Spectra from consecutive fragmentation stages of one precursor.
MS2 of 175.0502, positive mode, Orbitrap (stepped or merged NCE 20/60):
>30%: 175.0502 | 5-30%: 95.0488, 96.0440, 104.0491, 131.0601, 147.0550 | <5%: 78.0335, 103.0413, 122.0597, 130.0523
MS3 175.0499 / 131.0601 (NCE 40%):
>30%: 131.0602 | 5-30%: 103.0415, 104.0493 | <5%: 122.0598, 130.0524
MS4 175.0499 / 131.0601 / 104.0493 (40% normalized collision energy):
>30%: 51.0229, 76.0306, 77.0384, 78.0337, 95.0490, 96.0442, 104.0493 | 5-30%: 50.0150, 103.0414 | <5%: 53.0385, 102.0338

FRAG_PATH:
C9H7N2O2+, minus CO2 gives C8H7N2+, minus CHN gives C7H6N+
- Which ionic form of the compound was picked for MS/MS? [M+H]+
- Which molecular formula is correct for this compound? C9H6N2O2
- Assigned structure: O=C(O)c1ccnc2ncccc12
- Name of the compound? 1,8-naphthyridine-4-carboxylic acid
